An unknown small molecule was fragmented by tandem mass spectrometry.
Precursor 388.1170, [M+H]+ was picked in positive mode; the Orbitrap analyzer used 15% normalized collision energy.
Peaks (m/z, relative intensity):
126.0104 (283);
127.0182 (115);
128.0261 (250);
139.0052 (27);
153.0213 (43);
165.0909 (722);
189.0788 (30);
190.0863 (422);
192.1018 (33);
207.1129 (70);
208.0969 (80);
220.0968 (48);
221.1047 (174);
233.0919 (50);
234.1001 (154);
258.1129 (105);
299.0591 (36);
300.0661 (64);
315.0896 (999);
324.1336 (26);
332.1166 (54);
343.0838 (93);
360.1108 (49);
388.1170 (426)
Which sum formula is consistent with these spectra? C18H18ClN5O3. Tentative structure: COc1ccc(CCNC(=O)c2nnn(-c3ccc(Cl)cc3)n2)cc1OC.
